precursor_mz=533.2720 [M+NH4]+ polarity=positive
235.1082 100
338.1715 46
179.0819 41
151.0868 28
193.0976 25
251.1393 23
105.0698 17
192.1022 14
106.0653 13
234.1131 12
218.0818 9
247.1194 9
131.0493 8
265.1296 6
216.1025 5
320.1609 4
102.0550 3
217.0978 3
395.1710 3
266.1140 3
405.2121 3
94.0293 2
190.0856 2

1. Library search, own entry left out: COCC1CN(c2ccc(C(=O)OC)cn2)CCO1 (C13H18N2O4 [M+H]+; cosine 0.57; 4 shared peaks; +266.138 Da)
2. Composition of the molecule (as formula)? C25H33N5O7
3. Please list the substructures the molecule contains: carboxylic acid, amide, alcohol, benzene ring
4. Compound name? Asterinin D
5. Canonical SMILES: CCC(NC(=O)CC(NC(=O)C(CO)NC(=O)C(CC)NC(=O)c1ccc[nH]1)c1ccccc1)C(=O)O
6. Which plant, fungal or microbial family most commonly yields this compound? Asteraceae
7. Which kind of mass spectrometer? Orbitrap ID-X
8. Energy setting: NCE 30%
